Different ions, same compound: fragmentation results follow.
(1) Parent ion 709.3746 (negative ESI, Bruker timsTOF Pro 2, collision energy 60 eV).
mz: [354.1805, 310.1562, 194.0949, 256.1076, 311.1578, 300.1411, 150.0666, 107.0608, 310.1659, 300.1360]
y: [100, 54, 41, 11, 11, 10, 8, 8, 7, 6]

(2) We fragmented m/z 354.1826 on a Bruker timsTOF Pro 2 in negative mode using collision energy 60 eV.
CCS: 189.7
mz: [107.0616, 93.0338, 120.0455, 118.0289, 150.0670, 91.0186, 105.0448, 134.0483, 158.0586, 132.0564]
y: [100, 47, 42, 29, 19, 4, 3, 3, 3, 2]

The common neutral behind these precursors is 355.1909 from 709.3746 as [2M-H]-; 355.1899 from 354.1826 as [M-H]-.
Question: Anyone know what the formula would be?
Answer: C20H25N3O3
Question: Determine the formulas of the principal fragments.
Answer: from the [2M-H]- precursor, 354.1805 C20H24N3O3-, 310.1562 C18H20N3O2-, 256.1076 C14H14N3O2-, 194.0949 C9H12N3O2-, 150.0666 C7H8N3O-
Question: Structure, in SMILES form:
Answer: CC1Cc2c(C(=O)NCc3ccccc3OC3CCC3)n[nH]c2C(C)O1
